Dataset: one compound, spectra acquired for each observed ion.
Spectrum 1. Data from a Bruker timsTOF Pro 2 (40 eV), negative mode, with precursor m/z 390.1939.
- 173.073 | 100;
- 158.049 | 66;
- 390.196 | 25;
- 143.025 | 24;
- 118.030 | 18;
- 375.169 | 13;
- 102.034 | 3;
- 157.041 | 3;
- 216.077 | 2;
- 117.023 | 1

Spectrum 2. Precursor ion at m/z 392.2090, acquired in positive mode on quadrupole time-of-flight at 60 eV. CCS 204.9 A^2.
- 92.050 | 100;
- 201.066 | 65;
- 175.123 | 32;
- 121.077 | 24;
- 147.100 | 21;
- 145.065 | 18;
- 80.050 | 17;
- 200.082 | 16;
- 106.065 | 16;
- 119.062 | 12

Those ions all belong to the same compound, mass 391.2012 from 390.1939 as [M-H]-, 391.2017 from 392.2090 as [M+H]+.
FORMULA: C22H25N5O2
FRAGMENTS: from the [M+H]+ precursor, 201.066 C11H9N2O2+; 175.123 C11H15N2+; 121.077 C7H9N2+; 92.050 C6H6N+; 80.050 C5H6N+
SMILES: COc1cccc(-c2cc(C(=O)NC3CCN(Cc4ccncc4)CC3)[nH]n2)c1
NAME: 3-(3-methoxyphenyl)-N-{1-[(pyridin-4-yl)methyl]piperidin-4-yl}-1H-pyrazole-5-carboxamide
